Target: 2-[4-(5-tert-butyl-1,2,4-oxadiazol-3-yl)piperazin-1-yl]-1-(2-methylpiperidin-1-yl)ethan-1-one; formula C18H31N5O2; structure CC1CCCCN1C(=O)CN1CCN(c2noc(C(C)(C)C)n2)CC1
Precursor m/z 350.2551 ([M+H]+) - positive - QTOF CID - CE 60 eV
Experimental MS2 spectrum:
strong (>30%): 97.0762 [C5H9N2+]
medium (5-30%): 82.0527 [C4H6N2+] 96.0685 [C5H8N2+] 124.0872 [C6H10N3+] 139.0979 [C6H11N4+] 166.0852 223.1555 [C11H19N4O+]
weak (<5%): 70.0656 [C4H8N+] 81.0447 [C4H5N2+] 82.0651 [C5H8N+] 84.0557 [C3H6N3+] 95.0605 [C5H7N2+] 110.0714 [C5H8N3+] 124.0509 [C5H6N3O+] 168.1136 [C8H14N3O+]
Ion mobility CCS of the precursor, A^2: 199.7
